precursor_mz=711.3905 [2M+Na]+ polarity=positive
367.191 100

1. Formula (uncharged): C19H25FN4O
2. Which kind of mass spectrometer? Bruker timsTOF Pro 2
3. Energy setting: 20 eV
4. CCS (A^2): 270.4
